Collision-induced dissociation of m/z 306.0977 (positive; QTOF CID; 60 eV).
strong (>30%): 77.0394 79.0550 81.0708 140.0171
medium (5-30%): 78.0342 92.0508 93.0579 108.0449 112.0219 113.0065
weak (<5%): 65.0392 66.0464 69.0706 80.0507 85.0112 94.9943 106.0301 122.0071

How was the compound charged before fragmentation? [M+H]+. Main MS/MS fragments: 112.0219 C5H6NS+, 81.0708 C6H9+. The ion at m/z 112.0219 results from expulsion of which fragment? C8H12F2O3. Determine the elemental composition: C13H17F2NO3S. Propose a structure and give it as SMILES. O=S(=O)(c1ccccc1NC1CCCOCC1)C(F)F. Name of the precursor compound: N-(2-difluoromethanesulfonylphenyl)oxepan-4-amine.
